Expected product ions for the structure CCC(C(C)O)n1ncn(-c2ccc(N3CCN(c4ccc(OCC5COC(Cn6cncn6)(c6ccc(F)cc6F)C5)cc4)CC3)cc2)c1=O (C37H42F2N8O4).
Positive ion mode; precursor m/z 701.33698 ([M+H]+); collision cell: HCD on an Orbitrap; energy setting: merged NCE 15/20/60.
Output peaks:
127.03481:1.000 "C7H5F2+"
148.07524:0.364 "C9H10NO+"
203.09267:0.254 "C10H11N4O+"
119.07240:0.229
701.33605:0.224 "C37H43F2N8O4+"
174.09113:0.216
70.03937:0.202 "C2H4N3+"
120.08022:0.169 "C8H10N+"
118.06461:0.156 "C8H8N+"
146.05955:0.142 "C9H8NO+"
136.07527:0.116 "C8H10NO+"
56.04897:0.106 "C3H6N+"
199.09901:0.103
186.09117:0.095 "C12H12NO+"
141.01433:0.092 "C7H3F2O+"
122.05947:0.086 "C7H8NO+"
215.09280:0.086 "C11H11N4O+"
134.05951:0.076 "C8H8NO+"
135.06741:0.075
160.08690:0.073
